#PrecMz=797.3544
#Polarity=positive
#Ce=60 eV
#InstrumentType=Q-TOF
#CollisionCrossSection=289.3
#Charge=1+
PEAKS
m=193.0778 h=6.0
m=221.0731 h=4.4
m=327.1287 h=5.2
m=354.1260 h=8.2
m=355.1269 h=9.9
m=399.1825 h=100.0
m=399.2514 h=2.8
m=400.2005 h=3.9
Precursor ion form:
[2M+H]+
Elemental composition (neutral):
C24H22N4O2
Sum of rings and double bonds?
16
